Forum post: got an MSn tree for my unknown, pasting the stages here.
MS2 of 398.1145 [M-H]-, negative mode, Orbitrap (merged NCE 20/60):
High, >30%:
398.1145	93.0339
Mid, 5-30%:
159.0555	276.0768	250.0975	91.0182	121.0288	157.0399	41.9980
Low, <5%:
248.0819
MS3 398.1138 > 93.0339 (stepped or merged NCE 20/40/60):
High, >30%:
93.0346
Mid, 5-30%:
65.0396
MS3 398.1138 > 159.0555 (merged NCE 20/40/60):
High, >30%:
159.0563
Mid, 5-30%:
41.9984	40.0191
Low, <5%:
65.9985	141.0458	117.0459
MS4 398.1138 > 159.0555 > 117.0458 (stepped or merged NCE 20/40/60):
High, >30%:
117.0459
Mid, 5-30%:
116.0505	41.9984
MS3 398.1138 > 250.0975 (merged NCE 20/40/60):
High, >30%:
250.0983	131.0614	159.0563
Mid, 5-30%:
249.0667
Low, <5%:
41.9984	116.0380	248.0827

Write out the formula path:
C23H16N3O4- -(C17H11N3O3)-> C6H5O-
C23H16N3O4- -(C14H9NO3)-> C9H7N2O- -(C2H2O)-> C7H5N2-
C23H16N3O4- -(C8H4O3)-> C15H12N3O-
Formula	C23H17N3O4
Smiles	Cc1nc2ccccc2c(=O)n1-c1cccc(NC(=O)c2ccc3c(c2)OCO3)c1
